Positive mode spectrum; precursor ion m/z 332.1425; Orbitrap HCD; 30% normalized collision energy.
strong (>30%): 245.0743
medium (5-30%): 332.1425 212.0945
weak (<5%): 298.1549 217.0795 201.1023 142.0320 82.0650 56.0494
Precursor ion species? [M+H]+. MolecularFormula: C17H21N3O2S. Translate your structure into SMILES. Cc1c(CC(=S)N2CCOCC2)c(=O)n(-c2ccccc2)n1C.
